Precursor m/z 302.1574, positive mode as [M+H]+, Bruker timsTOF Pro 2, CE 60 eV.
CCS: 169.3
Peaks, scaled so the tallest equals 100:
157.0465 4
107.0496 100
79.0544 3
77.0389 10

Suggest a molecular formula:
C15H21F2NO3
Structure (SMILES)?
C1(CO)(N(C)Cc2ccc(OC(F)F)cc2)CCOCC1
